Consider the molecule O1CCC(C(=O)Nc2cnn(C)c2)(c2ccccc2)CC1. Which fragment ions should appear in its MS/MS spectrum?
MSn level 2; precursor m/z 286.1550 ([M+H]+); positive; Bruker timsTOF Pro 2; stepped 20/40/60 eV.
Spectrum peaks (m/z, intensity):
# up to 5%
98.072 [C4H8N3+] 116.062 [C9H8+] 129.070 [C10H9+] 133.066 [C9H9O+]
# 5 to 30%
91.056 [C7H7+] 103.055 [C8H7+] 105.071 [C8H9+] 115.055 [C9H7+] 117.071 [C9H9+] 128.063 [C10H8+] 131.086 [C10H11+] 143.087 [C11H11+]
# over 30%
161.097 [C11H13O+] 286.155 [C16H20N3O2+]
CCS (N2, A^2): 174.6
